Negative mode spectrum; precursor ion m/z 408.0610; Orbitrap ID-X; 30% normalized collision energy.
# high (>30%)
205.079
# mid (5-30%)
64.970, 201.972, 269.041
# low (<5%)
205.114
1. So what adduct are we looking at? [M-H]-
2. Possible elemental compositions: C23H14ClF2NO2 (+0.4 ppm), C18H20ClN3O2S2 (-0.7 ppm), C14H18F2N3O5PS (+2.4 ppm); 111 CHNOPSFCl formulas within 5 ppm
3. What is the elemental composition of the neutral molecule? C18H20ClN3O2S2
4. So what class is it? Benzenoids > Benzene and substituted derivatives > Halobenzenes
5. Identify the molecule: N-[(4-CHLOROPHENYL)METHYL]-4-(3,4-DIMETHYL-1H-PYRAZOL-5-YL)-2,5-DIMETHYLTHIOPHENE-3-SULFONAMIDE
6. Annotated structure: Cc1[nH]nc(-c2c(C)sc(C)c2S(=O)(=O)NCc2ccc(Cl)cc2)c1C
